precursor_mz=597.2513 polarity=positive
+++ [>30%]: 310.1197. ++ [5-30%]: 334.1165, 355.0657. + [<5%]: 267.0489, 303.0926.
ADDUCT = [2M+Na]+
FORMULA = C12H21N3O3S
INSTRUMENT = Bruker timsTOF Pro 2
COLLISION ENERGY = 40 eV
CCS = 260.8
